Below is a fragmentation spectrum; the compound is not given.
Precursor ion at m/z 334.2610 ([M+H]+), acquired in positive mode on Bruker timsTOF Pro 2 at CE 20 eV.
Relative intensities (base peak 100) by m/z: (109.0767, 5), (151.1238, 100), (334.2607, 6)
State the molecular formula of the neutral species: C18H31N5O
Annotation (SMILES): n1c(C)c(CN2CCC(N3CCCNC3=O)CC2)c(C)n1C(C)C
Can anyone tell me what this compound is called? 1-(1-{[3,5-dimethyl-1-(propan-2-yl)-1H-pyrazol-4-yl]methyl}piperidin-4-yl)-1,3-diazinan-2-one
